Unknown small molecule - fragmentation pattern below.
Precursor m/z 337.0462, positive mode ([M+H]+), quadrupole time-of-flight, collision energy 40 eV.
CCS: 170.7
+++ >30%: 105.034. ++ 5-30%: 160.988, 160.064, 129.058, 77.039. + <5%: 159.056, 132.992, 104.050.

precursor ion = C15H11F2N2O3S+
fragments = 160.988 C6H3F2OS+, 77.039 C6H5+
formula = C15H10F2N2O3S
groups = benzene ring; aryl fluoride
smiles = O=S(=O)(Cc1noc(-c2ccccc2)n1)c1ccc(F)c(F)c1
